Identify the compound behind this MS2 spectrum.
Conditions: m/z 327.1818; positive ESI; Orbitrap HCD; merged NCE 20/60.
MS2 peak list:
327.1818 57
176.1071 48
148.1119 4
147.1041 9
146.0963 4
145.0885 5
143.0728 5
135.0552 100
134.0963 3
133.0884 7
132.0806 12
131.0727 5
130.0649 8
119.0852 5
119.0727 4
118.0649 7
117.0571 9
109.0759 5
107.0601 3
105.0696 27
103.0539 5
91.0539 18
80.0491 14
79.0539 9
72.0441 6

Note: [M+H]+ assumed; M = 327.1818 - 1.0073 = 326.1745 Da.
5 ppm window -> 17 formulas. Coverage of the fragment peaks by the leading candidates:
C18H22N4O2 +0.8 ppm, 100%
C15H23FN4O3 -2.7 ppm, 100%
C16H27N2O3P -4.3 ppm, 100%
C17H27ClN2O2 -4.9 ppm, 96%
Candidate C18H22N4O2 preferred (+0.8 ppm, RDBE 10); candidates such as C15H23FN4O3 achieve the same coverage only with more heteroatom kinds.
Interpreting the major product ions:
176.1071 C11H14NO+, loss of C7H9N3O
135.0552 C7H7N2O+, loss of C11H16N2O
132.0806 C9H10N+, loss of C9H13N3O2
91.0539 C7H7+, loss of C11H16N4O2; benzyl/tropylium
80.0491 C5H6N+, loss of C13H17N3O2
Hence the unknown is CNc1ccc(C(=O)NCc2cccc(N3CCOCC3)c2)cn1, corresponding to C18H22N4O2.
